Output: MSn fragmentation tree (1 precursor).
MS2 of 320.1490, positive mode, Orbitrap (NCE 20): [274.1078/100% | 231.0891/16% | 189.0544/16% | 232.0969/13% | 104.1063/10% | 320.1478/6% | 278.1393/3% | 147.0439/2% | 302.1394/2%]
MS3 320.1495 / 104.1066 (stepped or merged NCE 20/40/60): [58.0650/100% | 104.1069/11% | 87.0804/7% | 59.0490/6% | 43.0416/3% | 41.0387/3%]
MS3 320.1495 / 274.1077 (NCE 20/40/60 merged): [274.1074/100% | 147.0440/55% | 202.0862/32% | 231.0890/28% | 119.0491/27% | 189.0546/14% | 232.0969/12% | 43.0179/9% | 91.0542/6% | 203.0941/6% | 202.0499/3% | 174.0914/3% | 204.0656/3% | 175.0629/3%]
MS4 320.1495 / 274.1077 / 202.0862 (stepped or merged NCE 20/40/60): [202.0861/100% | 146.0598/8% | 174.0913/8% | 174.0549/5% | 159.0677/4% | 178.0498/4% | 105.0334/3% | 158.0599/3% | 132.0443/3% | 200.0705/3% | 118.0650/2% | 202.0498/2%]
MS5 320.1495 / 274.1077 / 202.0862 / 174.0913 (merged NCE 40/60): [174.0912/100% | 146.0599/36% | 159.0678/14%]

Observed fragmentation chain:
C17H22NO5+, minus C12H8O4 gives C5H14NO+
C17H22NO5+, minus C2H6O gives C15H16NO4+, minus C3H4O2 gives C12H12NO2+, minus CO gives C11H12NO+
Which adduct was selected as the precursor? [M+H]+
Suggest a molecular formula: C17H21NO5
Give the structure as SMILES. CCOCCCN1C(=O)C(O)=C(C(C)=O)C1c1ccc(O)cc1
